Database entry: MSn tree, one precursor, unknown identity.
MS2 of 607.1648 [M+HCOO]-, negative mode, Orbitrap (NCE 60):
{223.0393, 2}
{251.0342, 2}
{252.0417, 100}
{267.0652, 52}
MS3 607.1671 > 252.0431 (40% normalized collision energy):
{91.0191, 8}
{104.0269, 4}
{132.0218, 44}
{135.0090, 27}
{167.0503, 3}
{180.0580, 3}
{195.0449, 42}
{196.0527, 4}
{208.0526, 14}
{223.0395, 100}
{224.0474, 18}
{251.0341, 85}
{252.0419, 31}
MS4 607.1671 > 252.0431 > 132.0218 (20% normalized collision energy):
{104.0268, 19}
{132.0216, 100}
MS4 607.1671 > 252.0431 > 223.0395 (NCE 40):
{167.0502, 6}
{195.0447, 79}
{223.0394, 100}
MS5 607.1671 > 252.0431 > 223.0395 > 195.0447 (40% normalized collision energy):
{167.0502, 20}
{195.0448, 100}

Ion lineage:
C28H31O15- -(C13H23O11)-> C15H8O4- -(C7H4O2)-> C8H4O2-
C28H31O15- -(C13H23O11)-> C15H8O4- -(CHO)-> C14H7O3- -(CO)-> C13H7O2-
Formula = C27H30O13
Smiles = COc1ccc(-c2coc3cc(OC4OC(CO)C(O)C(O)C4OC4OCC(O)(CO)C4O)ccc3c2=O)cc1
Name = Glycyroside
Main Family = Fabaceae
